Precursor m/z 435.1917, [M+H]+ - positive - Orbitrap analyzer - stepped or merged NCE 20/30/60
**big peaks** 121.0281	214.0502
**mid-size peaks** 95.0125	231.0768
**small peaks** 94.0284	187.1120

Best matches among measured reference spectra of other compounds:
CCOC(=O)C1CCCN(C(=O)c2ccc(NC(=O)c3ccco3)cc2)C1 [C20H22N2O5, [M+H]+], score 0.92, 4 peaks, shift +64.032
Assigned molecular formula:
C25H26N2O5
Which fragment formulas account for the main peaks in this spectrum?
214.0502 C12H8NO3+; 121.0281 C7H5O2+; 95.0125 C5H3O2+
Identify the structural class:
Benzenoids > Benzene and substituted derivatives > Anilides
What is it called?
JW 55
What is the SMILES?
COc1ccc(C2(CNC(=O)c3ccc(NC(=O)c4ccco4)cc3)CCOCC2)cc1
